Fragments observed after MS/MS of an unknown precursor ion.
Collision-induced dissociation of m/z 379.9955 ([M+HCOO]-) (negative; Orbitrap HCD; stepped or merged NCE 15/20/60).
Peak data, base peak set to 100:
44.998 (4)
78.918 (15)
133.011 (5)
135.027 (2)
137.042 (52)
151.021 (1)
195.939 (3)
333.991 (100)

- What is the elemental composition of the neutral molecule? C15H14BrNOS
- Molecular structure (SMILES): O=C(Nc1ccc(Br)cc1)c1cc2c(s1)CCCC2
- Can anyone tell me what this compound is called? N-(4-bromophenyl)-4,5,6,7-tetrahydro-1-benzothiophene-2-carboxamide
